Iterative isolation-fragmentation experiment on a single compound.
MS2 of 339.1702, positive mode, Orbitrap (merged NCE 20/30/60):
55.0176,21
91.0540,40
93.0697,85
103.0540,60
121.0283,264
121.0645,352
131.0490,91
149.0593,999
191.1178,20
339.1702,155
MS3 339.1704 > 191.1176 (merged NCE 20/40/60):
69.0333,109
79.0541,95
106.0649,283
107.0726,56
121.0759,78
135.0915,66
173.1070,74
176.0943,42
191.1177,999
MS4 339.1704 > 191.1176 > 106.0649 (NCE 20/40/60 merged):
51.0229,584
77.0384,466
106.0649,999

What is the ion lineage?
C20H23N2O3+ -(C9H8O2)-> C11H15N2O+ -(C4H7NO)-> C7H8N+
Ionization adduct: [M+H]+. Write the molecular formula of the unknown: C20H22N2O3. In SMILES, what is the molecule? CCOc1ccccc1C(=O)Nc1ccc(C)c(N2CCCC2=O)c1.
